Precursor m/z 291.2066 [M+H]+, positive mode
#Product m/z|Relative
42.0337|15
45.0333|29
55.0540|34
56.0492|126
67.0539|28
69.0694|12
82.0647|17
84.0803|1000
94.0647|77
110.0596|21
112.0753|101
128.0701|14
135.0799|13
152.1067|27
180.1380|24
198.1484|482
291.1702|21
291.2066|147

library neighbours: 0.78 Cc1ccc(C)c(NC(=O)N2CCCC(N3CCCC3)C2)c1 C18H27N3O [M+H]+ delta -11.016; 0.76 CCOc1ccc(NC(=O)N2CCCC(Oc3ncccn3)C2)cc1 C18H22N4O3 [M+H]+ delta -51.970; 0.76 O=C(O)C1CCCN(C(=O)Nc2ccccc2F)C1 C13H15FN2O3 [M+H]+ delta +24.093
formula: C17H26N2O2
fragments: 198.1484 C11H20NO2+; 112.0753 C6H10NO+; 94.0647 C6H8N+; 84.0803 C5H10N+; 56.0492 C3H6N+; 55.0540 C4H7+
diagnostic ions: 84.0803 = tetrahydropyridinium (piperidine type)
rdbe: 6
groups: amide; alcohol; aniline nitrogen; benzene ring; piperidine
smiles: CCC(C)C(O)C(=O)N1CCCC(Nc2ccccc2)C1
instrument: Orbitrap ID-X
collision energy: NCE 20/30/60 merged
